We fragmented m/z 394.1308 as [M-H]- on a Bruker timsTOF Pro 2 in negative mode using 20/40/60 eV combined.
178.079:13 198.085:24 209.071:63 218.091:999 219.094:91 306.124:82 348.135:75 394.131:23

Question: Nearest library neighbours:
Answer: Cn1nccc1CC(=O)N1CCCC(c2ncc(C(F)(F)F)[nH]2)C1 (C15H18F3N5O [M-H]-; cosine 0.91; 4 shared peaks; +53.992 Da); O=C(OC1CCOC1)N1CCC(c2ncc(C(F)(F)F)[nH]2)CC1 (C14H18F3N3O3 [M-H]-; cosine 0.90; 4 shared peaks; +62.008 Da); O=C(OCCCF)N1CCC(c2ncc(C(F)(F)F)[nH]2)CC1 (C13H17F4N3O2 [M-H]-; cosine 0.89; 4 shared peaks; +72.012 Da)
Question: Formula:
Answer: C18H17F4N5O
Question: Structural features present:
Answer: nitrile, urea, benzene ring, piperidine, imidazole, trifluoromethyl, aryl fluoride
Question: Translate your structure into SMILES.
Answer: N#Cc1ccc(CNC(=O)N2CCCC(c3ncc(C(F)(F)F)[nH]3)C2)cc1F
